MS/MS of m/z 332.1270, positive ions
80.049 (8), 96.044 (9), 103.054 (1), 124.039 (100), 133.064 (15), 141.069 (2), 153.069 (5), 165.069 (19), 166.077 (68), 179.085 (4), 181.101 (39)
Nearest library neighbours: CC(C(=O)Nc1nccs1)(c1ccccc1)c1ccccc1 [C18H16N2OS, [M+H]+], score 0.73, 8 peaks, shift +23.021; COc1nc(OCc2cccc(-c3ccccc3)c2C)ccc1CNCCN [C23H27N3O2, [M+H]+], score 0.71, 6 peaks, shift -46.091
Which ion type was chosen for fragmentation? [M+H]+
Molecular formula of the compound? C21H17NO3
Enter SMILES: c1ccc(C(OC(=O)c2ccncc2)C(=O)c2ccc(C)cc2)cc1
Instrument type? Orbitrap ID-X
Which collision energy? NCE 60%
